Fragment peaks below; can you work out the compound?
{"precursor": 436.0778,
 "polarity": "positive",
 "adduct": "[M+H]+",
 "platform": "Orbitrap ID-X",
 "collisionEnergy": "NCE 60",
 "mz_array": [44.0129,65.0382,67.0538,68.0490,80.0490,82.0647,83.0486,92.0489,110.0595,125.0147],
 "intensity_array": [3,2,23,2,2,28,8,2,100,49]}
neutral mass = 435.0707
precursor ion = C21H20ClFNO4S+
fragments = 125.0147 C7H6Cl+; 110.0595 C6H8NO+; 83.0486 C5H7O+; 82.0647 C5H8N+; 67.0538 C5H7+
diagnostic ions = 125.0147 = chlorobenzyl
formula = C21H19ClFNO4S
rdbe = 12
groups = amide; benzene ring; furan; aryl fluoride; aryl chloride
name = 2-(4-chlorophenyl)-N-[2-(4-fluoro-3-methylbenzenesulfonyl)-2-(furan-2-yl)ethyl]acetamide
smiles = Cc1cc(S(=O)(=O)C(CNC(=O)Cc2ccc(Cl)cc2)c2ccco2)ccc1F
